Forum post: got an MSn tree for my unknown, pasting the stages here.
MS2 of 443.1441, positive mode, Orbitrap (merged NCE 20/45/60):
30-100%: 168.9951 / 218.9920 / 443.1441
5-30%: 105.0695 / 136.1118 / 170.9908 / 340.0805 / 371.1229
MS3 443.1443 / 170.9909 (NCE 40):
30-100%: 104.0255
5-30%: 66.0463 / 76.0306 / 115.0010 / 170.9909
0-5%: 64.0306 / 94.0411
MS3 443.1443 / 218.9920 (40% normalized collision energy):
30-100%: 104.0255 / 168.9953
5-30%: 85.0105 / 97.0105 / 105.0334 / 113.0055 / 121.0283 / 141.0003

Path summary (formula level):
C20H25F2N2O5S+, minus C13H21FN2O3 gives C7H4FO2S+
C20H25F2N2O5S+, minus C12H20N2O2 gives C8H5F2O3S+
Adduct: [M+H]+
Formula: C20H24F2N2O5S
Smiles: CC1OC2(CC3CCC(C2)N3C(=O)c2ccccc2S(=O)(=O)C(F)F)CN(C)C1=O
